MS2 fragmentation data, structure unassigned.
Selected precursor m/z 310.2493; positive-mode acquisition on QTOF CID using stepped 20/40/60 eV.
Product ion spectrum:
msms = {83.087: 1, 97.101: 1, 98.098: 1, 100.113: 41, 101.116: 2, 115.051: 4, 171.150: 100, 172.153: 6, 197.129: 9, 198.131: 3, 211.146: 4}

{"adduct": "[M+H]+", "neutral_mass": "309.2416", "precursor_ion": "C17H32N3O2+", "fragments": "197.129 C10H17N2O2+, 171.150 C9H19N2O+, 100.113 C6H14N+", "formula": "C17H31N3O2", "rdbe": "4", "groups": "amide; urea; piperidine", "smiles": "CC(NC(=O)NC1CCCCCC1)C(=O)N1CCCCC1C"}
